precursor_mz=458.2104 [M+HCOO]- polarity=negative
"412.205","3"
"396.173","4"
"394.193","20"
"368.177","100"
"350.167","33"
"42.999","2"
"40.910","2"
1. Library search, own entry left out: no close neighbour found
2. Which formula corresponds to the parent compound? C21H28BN3O5
3. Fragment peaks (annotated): 396.173 C20H23BN3O5-, 394.193 C21H25BN3O4-, 368.177 C19H23BN3O4-, 350.167 C19H21BN3O3-
4. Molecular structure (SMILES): CC(C)CC(NC(=O)C(NC(=O)c1cccc(-c2ccccc2)n1)C(C)O)B(O)O
5. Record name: Delanzomib
6. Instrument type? Orbitrap ID-X
7. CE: NCE 15/20/60 merged
